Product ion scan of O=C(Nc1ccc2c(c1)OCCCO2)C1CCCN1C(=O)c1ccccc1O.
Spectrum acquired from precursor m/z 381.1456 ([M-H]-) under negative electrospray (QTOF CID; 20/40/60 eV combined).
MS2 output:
381.1457 100 "C21H21N2O5-", 261.1250 56 "C14H17N2O3-", 134.0617 18 "C8H8NO-", 172.0767 17 "C11H10NO-", 192.0674 15 "C10H10NO3-", 114.0562 14, 190.0877 12 "C11H12NO2-", 144.0460 11 "C9H6NO-", 217.0990 9 "C12H13N2O2-", 164.0724 9 "C9H10NO2-", 108.0456 7 "C6H6NO-", 231.1133 7 "C13H15N2O2-", 120.0458 6 "C7H6NO-", 134.0249 6 "C7H4NO2-", 147.0323 5 "C8H5NO2-", 174.0560 5 "C10H8NO2-", 190.0508 4 "C10H8NO3-", 93.0349 4 "C6H5O-", 205.0978 4 "C11H13N2O2-", 284.0926 4
